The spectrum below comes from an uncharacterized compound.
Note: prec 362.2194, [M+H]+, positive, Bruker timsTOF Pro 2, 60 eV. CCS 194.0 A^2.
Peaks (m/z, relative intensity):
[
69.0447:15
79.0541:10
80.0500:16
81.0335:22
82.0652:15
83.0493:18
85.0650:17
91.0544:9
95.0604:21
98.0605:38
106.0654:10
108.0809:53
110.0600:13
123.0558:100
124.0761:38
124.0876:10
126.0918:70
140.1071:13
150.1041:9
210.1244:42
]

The [M+H]+ assignment implies a neutral mass of 362.2194 - 1.0073 = 361.2121 Da.
25 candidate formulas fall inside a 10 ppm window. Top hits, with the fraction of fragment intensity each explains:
C15H28FN5O4 -1.1 ppm, 100%
C18H27N5O3 +2.0 ppm, 100%
C16H32N3O4P -2.5 ppm, 100%
C13H28ClN9O +4.4 ppm, 100%
Rather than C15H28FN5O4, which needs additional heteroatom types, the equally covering C18H27N5O3 is selected (+2.0 ppm, RDBE 8).
Main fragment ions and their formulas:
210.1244 C10H16N3O2+, loss of C8H12N2O
126.0918 C7H12NO+, loss of C11H16N4O2
124.0761 C7H10NO+, loss of C11H18N4O2
123.0558 C6H7N2O+, loss of C12H21N3O2
108.0809 C7H10N+, loss of C11H18N4O3
95.0604 C5H7N2+, loss of C13H21N3O3
85.0650 C5H9O+, loss of C13H19N5O2
83.0493 C5H7O+, loss of C13H21N5O2
80.0500 C5H6N+, loss of C13H22N4O3
Observed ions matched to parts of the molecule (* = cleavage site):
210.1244 *CCN1CCC(OC)(c2nc(*)no2)CC1
126.0918 *CN1CCC(*)(OC)CC1
124.0761 *CN1CCC(*)(OC)CC1
95.0604 *CCn1cccn1
Solution: 4-methoxy-4-[3-(oxan-4-yl)-1,2,4-oxadiazol-5-yl]-1-[2-(1H-pyrazol-1-yl)ethyl]piperidine (C18H27N5O3), SMILES COC1(c2nc(C3CCOCC3)no2)CCN(CCn2cccn2)CC1.
